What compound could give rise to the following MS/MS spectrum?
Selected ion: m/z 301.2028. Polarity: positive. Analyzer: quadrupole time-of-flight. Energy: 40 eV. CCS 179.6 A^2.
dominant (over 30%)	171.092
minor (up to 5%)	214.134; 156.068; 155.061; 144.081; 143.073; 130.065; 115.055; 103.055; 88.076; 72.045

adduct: [M+H]+
formula: C17H24N4O
smiles: CC(CC(=O)N(C)C)NCc1cccc(-c2cnn(C)c2)c1
name: N,N-dimethyl-3-({[3-(1-methyl-1H-pyrazol-4-yl)phenyl]methyl}amino)butanamide
